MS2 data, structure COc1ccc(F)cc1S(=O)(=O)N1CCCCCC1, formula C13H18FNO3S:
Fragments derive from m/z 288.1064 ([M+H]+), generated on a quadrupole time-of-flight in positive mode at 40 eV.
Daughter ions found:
70.067; 0.397 (C4H8N+),
74.017; 0.036,
75.025; 0.072,
77.040; 0.245,
84.082; 0.264 (C5H10N+),
95.030; 0.968 (C6H4F+),
97.046; 0.516 (C6H6F+),
98.098; 1.000 (C6H12N+),
105.034; 0.026 (C7H5O+),
110.017; 0.087,
113.041; 0.161 (C6H6FO+),
115.002; 0.023 (C5H4FS+),
123.036; 0.044 (C3H9NO2S+),
125.041; 0.026,
141.036; 0.187,
189.002; 0.181 (C7H6FO3S+)
